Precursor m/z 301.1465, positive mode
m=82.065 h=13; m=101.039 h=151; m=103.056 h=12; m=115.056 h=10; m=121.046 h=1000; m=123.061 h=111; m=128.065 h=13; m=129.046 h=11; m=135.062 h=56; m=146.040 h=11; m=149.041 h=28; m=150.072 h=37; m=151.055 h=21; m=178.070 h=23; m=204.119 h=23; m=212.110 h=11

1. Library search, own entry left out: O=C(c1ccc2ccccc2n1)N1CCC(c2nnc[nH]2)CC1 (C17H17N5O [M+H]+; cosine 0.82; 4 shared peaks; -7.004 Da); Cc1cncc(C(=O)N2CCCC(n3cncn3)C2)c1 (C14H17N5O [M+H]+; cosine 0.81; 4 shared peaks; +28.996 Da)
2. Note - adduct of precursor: [M+H-CH3OH]+
3. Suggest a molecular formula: C17H21FN4O2
4. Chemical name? 2-(2-fluorophenyl)-2-methoxy-1-[4-(1H-1,2,4-triazol-1-yl)piperidin-1-yl]propan-1-one
5. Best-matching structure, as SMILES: COC(C)(C(=O)N1CCC(n2cncn2)CC1)c1ccccc1F
6. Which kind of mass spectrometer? Bruker timsTOF Pro 2
7. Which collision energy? 40 eV
8. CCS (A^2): 162.8
